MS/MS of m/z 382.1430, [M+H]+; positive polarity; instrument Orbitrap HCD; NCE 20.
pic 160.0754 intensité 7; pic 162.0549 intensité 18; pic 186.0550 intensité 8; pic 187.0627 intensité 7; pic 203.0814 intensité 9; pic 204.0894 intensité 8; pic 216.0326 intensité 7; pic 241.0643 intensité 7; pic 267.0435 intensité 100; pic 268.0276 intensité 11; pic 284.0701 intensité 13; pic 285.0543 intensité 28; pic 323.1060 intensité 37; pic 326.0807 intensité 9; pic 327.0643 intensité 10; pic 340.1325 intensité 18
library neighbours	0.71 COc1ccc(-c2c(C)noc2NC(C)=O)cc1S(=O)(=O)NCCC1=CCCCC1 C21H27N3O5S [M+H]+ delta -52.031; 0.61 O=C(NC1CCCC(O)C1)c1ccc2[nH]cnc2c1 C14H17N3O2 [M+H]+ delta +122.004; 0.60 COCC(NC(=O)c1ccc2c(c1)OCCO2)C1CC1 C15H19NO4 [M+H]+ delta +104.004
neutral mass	381.1358
candidate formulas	C15H25F2N3O2S2 (+0.3 ppm), C17H23N3O5S (-0.3 ppm), C15H17F2N7O3 (-1.0 ppm), C23H21F2NS (-1.5 ppm), C9H22ClF2N7O5 (+4.8 ppm); 57 CHNOPSFCl formulas within 5 ppm
formula	C17H23N3O5S
fragments	340.1325 C15H22N3O4S+; 326.0807 C13H16N3O5S+; 323.1060 C15H19N2O4S+; 284.0701 C11H14N3O4S+; 267.0435 C11H11N2O4S+
smiles	COc1ccc(-c2c(C)noc2NC(C)=O)cc1S(=O)(=O)NC(C)(C)C
name	N-{4-[3-(TERT-BUTYLSULFAMOYL)-4-METHOXYPHENYL]-3-METHYL-1,2-OXAZOL-5-YL}ACETAMIDE
